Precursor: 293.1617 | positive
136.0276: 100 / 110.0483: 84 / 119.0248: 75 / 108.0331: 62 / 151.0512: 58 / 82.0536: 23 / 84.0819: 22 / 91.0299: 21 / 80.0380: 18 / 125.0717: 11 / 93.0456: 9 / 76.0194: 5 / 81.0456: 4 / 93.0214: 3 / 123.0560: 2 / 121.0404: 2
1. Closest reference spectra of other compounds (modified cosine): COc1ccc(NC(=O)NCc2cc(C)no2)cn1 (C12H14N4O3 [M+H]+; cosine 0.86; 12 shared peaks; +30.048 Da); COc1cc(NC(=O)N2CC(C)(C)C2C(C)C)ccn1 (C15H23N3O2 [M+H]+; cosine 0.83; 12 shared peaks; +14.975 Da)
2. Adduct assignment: [M+H]+
3. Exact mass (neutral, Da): 292.1535
4. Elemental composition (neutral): C14H20N4O3
5. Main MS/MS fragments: 136.0276 C6H4N2O2+, 119.0248 C6H3N2O+, 110.0483 C5H6N2O+
6. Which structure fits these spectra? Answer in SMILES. N(C(=O)NC1CCN(C(C)=O)CC1)c1ccc(OC)nc1
7. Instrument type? Bruker timsTOF Pro 2
8. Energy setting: 60 eV
9. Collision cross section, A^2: 170.4
